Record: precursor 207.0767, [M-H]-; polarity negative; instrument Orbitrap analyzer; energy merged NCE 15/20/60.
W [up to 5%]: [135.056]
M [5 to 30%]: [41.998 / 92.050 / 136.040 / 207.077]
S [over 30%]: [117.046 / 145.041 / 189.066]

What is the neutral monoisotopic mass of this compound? 208.0848. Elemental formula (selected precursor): C10H11N2O3-. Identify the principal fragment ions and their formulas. 189.066 C10H9N2O2-; 145.041 C8H5N2O-; 117.046 C7H5N2-. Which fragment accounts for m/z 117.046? C7H5N2-. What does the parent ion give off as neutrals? H2O (water) to 189.066. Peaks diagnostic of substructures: 41.998 = cyanate. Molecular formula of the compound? C10H12N2O3. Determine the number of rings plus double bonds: 6. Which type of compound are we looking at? Benzenoids > Benzene and substituted derivatives > Benzoic acids and derivatives. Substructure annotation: carboxylic acid; amide; aniline nitrogen; benzene ring. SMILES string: CC(NC(=O)c1ccccc1N)C(=O)O. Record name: Anthraniloylalanin.
